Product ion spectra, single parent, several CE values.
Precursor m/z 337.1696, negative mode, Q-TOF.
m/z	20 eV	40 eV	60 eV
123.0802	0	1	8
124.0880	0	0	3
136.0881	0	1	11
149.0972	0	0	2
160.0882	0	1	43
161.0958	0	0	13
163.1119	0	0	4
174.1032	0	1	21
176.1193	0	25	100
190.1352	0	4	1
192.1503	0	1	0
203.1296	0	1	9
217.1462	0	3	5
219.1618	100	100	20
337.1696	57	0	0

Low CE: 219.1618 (C12H19N4-) most intense. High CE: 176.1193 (C10H14N3-) most intense.
Question: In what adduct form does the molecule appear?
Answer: [M-H]-
Question: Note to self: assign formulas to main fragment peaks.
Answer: 219.1618 C12H19N4-; 176.1193 C10H14N3-; 174.1032 C10H12N3-; 160.0882 C9H10N3-; 136.0881 C7H10N3-
Question: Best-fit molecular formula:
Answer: C16H26N4O2S
Question: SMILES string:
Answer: C1CC1C1CN(S(=O)(=O)CCC=C)CC1c1nc(C(C)C)n[nH]1
